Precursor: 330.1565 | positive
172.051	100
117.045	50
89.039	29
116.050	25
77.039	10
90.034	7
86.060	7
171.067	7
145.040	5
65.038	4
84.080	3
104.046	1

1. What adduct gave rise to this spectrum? [M+H]+
2. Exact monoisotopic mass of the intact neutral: 329.1488
3. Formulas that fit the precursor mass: C13H28FNO3S2 (-0.7 ppm), C16H19N5O3 (+1.3 ppm), C11H19F4N5O2 (+5.3 ppm), C16H19F4N3 (-6.9 ppm); 40 CHNOPSFCl formulas within 10 ppm
4. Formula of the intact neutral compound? C16H19N5O3
5. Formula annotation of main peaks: 172.051 C9H6N3O+; 171.067 C9H7N4+; 86.060 C4H8NO+; 77.039 C6H5+
6. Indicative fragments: 77.039 = phenyl
7. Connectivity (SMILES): CN(C)C(=O)COC1CN(C(=O)c2cnn(-c3ccccc3)n2)C1
8. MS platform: Bruker timsTOF Pro 2
9. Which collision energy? 60 eV
10. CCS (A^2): 179.8
